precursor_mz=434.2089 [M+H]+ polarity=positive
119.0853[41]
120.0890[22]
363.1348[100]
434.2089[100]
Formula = C25H27N3O4
Fragments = 363.1348 C21H19N2O4+
Smiles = c1cccc2c(CCNC(C)C)c3c(nc12)-c1cc2c(c(=O)n1C3)COC(=O)C2(O)CC
Name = Belotecan
Instrument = Orbitrap ID-X
Collision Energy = NCE 20
